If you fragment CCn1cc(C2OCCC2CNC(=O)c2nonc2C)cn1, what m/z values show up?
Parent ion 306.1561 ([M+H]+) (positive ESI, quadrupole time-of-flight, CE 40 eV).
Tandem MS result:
Ion m/z,rel. int.,label
81.0457,9,C4H5N2+
83.0501,100,C5H7O+
94.0656,12,C6H8N+
96.0451,12,C5H6NO+
97.0768,34,C5H9N2+
109.0767,44,C6H9N2+
111.0196,17,C4H3N2O2+
121.0770,15,C7H9N2+
123.0560,8,C6H7N2O+
126.0560,18,C6H8NO2+
133.0768,24,C8H9N2+
137.1080,15,C8H13N2+
149.1085,38,C9H13N2+
151.0871,17,C8H11N2O+
151.1235,15,C9H15N2+
161.1077,28,C10H13N2+
167.1187,45,C9H15N2O+
179.1183,97,C10H15N2O+
222.1250,48,C11H16N3O2+
249.1355,19,
CCS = 173.3
